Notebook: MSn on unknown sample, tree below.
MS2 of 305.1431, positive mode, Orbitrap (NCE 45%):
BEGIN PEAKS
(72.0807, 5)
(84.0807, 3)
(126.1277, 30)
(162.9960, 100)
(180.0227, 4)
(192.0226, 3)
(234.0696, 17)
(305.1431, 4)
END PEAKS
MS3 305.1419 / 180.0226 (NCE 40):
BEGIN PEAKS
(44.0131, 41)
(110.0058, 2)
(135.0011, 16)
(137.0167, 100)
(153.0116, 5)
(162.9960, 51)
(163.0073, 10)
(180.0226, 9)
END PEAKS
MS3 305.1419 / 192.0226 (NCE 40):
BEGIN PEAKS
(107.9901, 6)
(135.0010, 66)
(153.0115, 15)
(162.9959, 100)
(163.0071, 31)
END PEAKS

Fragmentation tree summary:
C15H21N4OS+, minus C8H15N gives C7H6N3OS+
C15H21N4OS+, minus C7H15N gives C8H6N3OS+
Question: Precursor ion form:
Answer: [M+H]+
Question: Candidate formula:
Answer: C15H20N4OS
Question: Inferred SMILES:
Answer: O=C(NCCCCN1CCCC1)c1ccc2nsnc2c1
